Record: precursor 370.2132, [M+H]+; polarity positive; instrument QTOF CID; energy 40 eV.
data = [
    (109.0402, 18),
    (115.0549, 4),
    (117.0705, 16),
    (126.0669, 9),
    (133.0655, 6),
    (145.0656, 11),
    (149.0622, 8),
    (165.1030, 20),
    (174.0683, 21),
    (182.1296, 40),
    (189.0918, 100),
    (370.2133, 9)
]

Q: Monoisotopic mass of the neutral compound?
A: 369.2052
Q: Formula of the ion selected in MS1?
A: C21H28N3O3+
Q: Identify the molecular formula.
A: C21H27N3O3
Q: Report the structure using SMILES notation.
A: Cn1cc(C(=O)NC(c2ccc3c(c2)OCCO3)C2CC2)c(C(C)(C)C)n1
